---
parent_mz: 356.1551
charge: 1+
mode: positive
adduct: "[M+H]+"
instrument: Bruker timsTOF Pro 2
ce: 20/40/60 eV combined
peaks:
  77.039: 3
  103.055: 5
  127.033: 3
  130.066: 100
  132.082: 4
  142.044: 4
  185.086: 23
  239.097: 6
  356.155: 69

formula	C18H21N5OS
groups	amide; benzene ring; indole; piperazine
smiles	Cc1nsc(N2CCN(C(=O)CCn3ccc4ccccc43)CC2)n1
name	3-(1H-indol-1-yl)-1-[4-(3-methyl-1,2,4-thiadiazol-5-yl)piperazin-1-yl]propan-1-one
